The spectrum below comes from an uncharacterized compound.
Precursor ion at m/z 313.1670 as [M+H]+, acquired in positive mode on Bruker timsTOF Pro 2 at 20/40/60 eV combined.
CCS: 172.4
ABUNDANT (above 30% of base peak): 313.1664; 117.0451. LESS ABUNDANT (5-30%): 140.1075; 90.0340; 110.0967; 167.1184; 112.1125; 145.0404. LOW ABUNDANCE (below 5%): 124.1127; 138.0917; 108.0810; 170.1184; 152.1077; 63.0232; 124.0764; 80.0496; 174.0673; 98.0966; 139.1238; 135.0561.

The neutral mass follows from [M+H]+ as 313.1670 - 1.0073 = 312.1597 Da.
Accurate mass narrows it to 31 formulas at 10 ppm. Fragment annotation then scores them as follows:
C14H21FN4O3 -0.1 ppm, 96%
C17H20N4O2 +3.5 ppm, 100%
C10H17FN10O +8.5 ppm, 98%
Tied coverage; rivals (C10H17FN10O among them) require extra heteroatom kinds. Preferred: C17H20N4O2, +3.5 ppm, RDBE 10.
So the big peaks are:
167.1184 C9H15N2O+, loss of C8H6N2O
140.1075 C8H14NO+, loss of C9H7N3O
117.0451 C7H5N2+, loss of C10H16N2O2
110.0967 C7H12N+, loss of C10H9N3O2
90.0340 C6H4N+, loss of C11H17N3O2
Taken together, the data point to C1CN(C(=O)c2ccc(C#N)c(C)n2)CC12CCCN(C)C2=O (C17H20N4O2).
